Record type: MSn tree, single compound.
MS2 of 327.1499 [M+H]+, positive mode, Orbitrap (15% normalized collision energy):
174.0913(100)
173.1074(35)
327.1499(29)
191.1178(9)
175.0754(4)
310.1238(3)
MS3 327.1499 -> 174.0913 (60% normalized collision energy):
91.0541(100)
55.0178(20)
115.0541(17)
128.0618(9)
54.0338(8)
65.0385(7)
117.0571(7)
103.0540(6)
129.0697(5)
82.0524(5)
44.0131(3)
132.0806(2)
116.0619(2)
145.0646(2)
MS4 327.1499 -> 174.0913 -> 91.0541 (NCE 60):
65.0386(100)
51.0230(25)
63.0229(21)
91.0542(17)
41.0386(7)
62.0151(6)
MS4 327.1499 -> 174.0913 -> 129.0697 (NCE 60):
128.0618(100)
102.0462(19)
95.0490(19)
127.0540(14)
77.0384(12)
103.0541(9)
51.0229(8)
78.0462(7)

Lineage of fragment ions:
C19H20FN2O2+ -(C8H8FNO)-> C11H12NO+ -(C4H5NO)-> C7H7+
C19H20FN2O2+ -(C8H8FNO)-> C11H12NO+ -(CH3NO)-> C10H9+
formula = C19H19FN2O2
smiles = O=C(Cc1cccc(F)c1)NC1CCC(=O)NC1c1ccccc1
name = rac-2-(3-fluorophenyl)-N-[(2R,3S)-6-oxo-2-phenylpiperidin-3-yl]acetamide
